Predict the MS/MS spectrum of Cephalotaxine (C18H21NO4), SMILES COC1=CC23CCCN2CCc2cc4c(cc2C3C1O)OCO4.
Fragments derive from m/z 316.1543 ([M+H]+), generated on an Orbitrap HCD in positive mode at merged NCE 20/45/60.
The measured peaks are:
316.1545 999 C18H22NO4+
284.1283 218 C17H18NO3+
266.1176 40 C17H16NO2+
242.1179 36 C15H16NO2+
239.0706 30 C15H11O3+
237.0911 36 C16H13O2+
230.1177 39 C14H16NO2+
229.1099 281 C14H15NO2+
228.1022 53 C14H14NO2+
214.0866 71 C13H12NO2+
187.0755 32 C12H11O2+
149.0595 69 C9H9O2+
